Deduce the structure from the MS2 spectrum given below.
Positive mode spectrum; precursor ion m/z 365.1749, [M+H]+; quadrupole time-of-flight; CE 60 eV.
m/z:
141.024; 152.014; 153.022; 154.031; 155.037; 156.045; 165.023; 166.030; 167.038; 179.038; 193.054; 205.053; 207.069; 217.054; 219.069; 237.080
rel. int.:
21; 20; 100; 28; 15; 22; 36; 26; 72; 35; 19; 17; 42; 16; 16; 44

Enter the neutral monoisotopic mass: 364.1666. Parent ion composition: C18H26ClN4O2+. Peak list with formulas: 237.080 C12H14ClN2O+, 207.069 C11H12ClN2+, 167.038 C8H8ClN2+, 165.023 C8H6ClN2+, 153.022 C7H6ClN2+. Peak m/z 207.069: C11H12ClN2+. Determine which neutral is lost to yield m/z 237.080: C6H12N2O. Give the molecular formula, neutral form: C18H25ClN4O2. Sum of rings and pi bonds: 8. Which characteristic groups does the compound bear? alcohol; aniline nitrogen; benzene ring; piperidine; aryl chloride. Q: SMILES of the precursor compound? CCCc1noc(CNc2cc(Cl)ccc2N2CCC(CO)CC2)n1.
